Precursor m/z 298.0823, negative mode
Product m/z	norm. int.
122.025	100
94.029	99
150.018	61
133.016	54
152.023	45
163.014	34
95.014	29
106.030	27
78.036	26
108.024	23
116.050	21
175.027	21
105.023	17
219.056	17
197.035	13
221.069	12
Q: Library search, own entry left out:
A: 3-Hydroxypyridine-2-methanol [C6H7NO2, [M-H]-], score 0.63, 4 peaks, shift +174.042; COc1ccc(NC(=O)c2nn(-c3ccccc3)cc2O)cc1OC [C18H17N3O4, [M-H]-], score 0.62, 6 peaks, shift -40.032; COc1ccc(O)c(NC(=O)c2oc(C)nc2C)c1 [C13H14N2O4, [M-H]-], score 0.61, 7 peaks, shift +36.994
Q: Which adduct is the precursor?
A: [M-H]-
Q: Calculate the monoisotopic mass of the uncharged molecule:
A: 299.0906
Q: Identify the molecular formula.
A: C15H13N3O4
Q: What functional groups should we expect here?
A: amide; phenol; nitro; benzene ring; pyridine
Q: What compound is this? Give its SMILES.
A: O=C(Nc1ccc(O)c([N+](=O)[O-])c1)C1CC1c1cccnc1
Q: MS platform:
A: Bruker timsTOF Pro 2
Q: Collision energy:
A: 60 eV
Q: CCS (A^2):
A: 180.5
